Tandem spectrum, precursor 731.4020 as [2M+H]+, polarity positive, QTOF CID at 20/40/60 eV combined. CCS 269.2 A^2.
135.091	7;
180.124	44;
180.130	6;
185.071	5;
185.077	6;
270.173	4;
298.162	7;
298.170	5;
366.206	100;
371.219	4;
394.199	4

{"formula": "C19H23N7O", "fragments": "366.206 C19H24N7O+; 270.173 C15H20N5+; 185.071 C11H9N2O+; 180.124 C8H14N5+", "groups": "amide, benzene ring, piperidine, pyrazole", "smiles": "Cn1[nH]c(C2CCN(C(=O)c3ccc(Cn4cccn4)cc3)CC2)nc1=N", "name": "2-methyl-5-(1-{4-[(1H-pyrazol-1-yl)methyl]benzoyl}piperidin-4-yl)-2,3-dihydro-1H-1,2,4-triazol-3-imine"}
